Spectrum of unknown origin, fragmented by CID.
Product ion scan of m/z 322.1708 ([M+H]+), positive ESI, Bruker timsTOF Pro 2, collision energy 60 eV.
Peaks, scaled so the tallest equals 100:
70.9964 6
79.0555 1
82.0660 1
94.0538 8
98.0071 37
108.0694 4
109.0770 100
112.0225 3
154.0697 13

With [M+H]+ as the ion type, we get M = 322.1708 - 1.0073 = 321.1635.
Filtering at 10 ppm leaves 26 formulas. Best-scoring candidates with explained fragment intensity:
C10H18F3N9 -0.6 ppm, 100%
C15H23N5OS +3.7 ppm, 100%
C12H27N5OS2 -6.8 ppm, 100%
C14H22F3N3O2 -9.0 ppm, 100%
C15H23N5OS and C10H18F3N9 explain the fragments about equally well. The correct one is C15H23N5OS (+3.7 ppm, RDBE 7).
Identify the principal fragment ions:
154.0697 C8H12NS+, loss of C7H12N4O
109.0770 C6H9N2+, loss of C9H15N3OS
108.0694 C6H8N2+, loss of C9H16N3OS
98.0071 C4H4NS+, loss of C11H20N4O
94.0538 C5H6N2+, loss of C10H18N3OS
The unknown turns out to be 1-[(2-tert-butyl-1,3-thiazol-4-yl)methyl]-3-[(3-ethyl-1H-pyrazol-5-yl)methyl]urea; its formula is C15H23N5OS and its SMILES is c1c(CC)n[nH]c1CNC(=O)NCc1csc(C(C)(C)C)n1.
